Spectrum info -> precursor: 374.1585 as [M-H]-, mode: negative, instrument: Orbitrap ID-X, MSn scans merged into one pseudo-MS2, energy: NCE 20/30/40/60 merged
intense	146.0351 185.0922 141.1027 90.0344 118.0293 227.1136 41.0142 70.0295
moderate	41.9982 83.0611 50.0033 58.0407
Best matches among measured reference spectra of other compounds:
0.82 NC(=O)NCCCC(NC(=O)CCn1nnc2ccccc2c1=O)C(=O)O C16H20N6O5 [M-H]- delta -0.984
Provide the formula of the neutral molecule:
C16H21N7O4
SMILES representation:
NC(N)=NCCCC(NC(=O)CCn1nnc2ccccc2c1=O)C(=O)O
